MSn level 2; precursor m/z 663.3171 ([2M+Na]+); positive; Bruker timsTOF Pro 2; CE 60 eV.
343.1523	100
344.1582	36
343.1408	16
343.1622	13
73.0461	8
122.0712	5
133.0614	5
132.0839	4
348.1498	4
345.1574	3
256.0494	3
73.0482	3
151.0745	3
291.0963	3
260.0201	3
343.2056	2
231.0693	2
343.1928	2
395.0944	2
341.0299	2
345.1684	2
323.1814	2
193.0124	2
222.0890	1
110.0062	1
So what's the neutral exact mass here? 320.1637. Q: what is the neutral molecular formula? C19H20N4O. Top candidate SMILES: CN(Cc1ccc2ccccc2c1)C(=O)CN(C)c1cnccn1. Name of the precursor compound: N-methyl-2-[methyl(pyrazin-2-yl)amino]-N-[(naphthalen-2-yl)methyl]acetamide.
